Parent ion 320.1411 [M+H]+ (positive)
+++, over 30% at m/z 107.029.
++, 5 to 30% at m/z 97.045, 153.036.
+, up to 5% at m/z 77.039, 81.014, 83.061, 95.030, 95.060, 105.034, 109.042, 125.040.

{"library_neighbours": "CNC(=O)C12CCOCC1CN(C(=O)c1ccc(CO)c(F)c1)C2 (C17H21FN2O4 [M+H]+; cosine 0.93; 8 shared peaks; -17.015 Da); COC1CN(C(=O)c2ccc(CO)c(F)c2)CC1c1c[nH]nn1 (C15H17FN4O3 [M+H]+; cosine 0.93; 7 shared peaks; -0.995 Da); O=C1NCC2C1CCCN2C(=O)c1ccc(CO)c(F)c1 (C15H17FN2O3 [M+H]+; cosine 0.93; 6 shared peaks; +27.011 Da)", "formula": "C16H18FN3O3", "fragments": "153.036 C8H6FO2+; 125.040 C7H6FO+; 107.029 C7H4F+; 97.045 C6H6F+; 77.039 C6H5+", "diagnostic_ions": "77.039 = phenyl", "smiles": "Cn1cc(C2OCCC2NC(=O)c2ccc(CO)c(F)c2)cn1", "instrument": "Bruker timsTOF Pro 2", "collision_energy": "60 eV", "ccs": "182.9"}
